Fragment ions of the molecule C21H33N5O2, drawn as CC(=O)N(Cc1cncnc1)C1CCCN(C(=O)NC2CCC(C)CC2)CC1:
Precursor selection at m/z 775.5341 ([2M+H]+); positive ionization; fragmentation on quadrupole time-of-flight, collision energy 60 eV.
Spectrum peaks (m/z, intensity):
98.0972 20 C6H12N+
154.0971 3
233.1408 6 C12H17N4O+
249.1721 100 C13H21N4O+
275.1511 79 C14H19N4O2+
